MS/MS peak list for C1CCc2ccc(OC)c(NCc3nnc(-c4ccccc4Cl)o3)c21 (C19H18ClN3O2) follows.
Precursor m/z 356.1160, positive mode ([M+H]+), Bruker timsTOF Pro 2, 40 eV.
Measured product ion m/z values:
intense (30-100%): [161.0839 / 176.1074]
moderate (5-30%): [144.0810 / 145.0889 / 146.0602 / 148.0757 / 160.0762 / 163.0997]
Collision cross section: 186.4
